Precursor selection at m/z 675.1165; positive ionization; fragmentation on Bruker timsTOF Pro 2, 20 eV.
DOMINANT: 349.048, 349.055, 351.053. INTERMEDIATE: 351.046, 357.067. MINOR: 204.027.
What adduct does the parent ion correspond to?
[2M+Na]+
Provide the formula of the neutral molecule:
C15H13ClF2N2O2
Formula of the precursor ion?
C30H26Cl2F4N4NaO4+
Total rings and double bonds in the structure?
9
